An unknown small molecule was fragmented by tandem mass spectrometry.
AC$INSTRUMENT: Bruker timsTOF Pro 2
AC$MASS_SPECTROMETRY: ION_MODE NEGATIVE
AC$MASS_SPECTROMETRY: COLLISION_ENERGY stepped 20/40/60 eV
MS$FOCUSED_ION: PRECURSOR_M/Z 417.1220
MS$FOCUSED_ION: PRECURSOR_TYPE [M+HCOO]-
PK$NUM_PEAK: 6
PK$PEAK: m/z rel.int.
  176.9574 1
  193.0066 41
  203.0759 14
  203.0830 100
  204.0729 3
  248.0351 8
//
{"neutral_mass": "372.1241", "precursor_ion": "C21H22ClN2O5-", "fragments": "203.0830 C11H11N2O2-, 193.0066 C10H6ClO2-", "formula": "C20H21ClN2O3", "rdbe": "11", "groups": "amide, benzene ring, aryl chloride", "smiles": "CC(c1ccccc1)N(CC(N)=O)C(=O)Cc1cc(Cl)cc2c1OCC2", "name": "2-[2-(5-chloro-2,3-dihydro-1-benzofuran-7-yl)-N-[(1R)-1-phenylethyl]acetamido]acetamide"}
